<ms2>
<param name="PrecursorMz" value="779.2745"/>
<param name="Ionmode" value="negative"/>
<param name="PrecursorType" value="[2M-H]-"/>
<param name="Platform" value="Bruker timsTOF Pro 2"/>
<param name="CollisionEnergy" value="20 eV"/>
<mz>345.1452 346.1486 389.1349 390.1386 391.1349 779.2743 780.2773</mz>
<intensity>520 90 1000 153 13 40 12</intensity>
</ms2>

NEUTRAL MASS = 390.1413
FORMULA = C20H23FN2O3S
